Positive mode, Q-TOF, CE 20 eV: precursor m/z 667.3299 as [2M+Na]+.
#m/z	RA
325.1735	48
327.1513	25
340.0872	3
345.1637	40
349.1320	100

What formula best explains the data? C17H26N2O2S. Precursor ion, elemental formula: C34H52N4NaO4S2+.
